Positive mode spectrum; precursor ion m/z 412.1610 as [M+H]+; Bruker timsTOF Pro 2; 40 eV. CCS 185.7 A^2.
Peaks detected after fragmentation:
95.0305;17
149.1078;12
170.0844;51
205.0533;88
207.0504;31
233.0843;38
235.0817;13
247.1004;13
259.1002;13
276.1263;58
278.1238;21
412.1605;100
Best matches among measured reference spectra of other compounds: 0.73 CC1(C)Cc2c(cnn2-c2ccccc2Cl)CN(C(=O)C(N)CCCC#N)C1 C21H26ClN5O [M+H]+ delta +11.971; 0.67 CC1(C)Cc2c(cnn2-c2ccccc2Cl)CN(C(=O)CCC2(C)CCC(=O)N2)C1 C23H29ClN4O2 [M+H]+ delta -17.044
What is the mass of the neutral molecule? 411.1525
Formulas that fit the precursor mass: C26H19F2N3 (-2.4 ppm), C20H24ClF2N3O2 (+2.9 ppm), C14H27FN5O4PS (+7.7 ppm), C17H24F3NO7 (+7.9 ppm), C11H25F4N7OS2 (+9.5 ppm); 139 CHNOPSFCl formulas within 10 ppm
Elemental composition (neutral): C20H24ClF2N3O2
Precursor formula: C20H25ClF2N3O2+
What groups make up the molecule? amide, benzene ring, pyrazole, aryl chloride
Assigned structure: CC1(C)Cc2c(cnn2-c2ccccc2Cl)CN(C(=O)CCOCC(F)F)C1
